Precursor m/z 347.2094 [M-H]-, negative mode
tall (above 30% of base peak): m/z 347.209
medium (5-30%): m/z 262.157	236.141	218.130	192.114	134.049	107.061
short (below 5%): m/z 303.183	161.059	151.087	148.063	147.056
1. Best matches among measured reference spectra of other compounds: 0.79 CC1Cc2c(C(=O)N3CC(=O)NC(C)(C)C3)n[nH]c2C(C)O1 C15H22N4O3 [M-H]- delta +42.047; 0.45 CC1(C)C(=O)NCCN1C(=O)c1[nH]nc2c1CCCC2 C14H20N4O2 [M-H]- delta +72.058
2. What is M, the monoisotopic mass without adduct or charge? 348.2161
3. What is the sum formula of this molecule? C18H28N4O3
4. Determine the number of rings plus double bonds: 7
5. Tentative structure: CC1Cc2c(C(=O)N3CC(=O)N(C(C)C)C(C)(C)C3)n[nH]c2C(C)O1
6. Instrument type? Bruker timsTOF Pro 2
7. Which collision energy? 20/40/60 eV combined
8. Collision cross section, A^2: 192.2
